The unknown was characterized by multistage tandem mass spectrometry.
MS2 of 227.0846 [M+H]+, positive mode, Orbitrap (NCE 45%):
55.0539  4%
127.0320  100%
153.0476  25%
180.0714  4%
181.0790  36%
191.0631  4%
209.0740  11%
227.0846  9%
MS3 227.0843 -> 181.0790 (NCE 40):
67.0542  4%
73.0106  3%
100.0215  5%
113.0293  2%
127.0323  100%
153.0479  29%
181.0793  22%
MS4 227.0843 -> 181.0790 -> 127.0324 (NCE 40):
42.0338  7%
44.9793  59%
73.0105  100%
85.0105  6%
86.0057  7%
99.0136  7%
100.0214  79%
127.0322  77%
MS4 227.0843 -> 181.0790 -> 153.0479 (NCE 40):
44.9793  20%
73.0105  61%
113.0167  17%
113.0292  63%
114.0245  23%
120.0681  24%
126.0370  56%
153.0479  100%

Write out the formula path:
C10H15N2O2S+ -(CH2O2)-> C9H13N2S+ -(C4H6)-> C5H7N2S+
C10H15N2O2S+ -(CH2O2)-> C9H13N2S+ -(C2H4)-> C7H9N2S+
{"formula": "C10H14N2O2S", "smiles": "c1(N2CCC(C(=O)O)CC2)nc(C)cs1", "name": "1-(4-methyl-1,3-thiazol-2-yl)piperidine-4-carboxylic acid"}
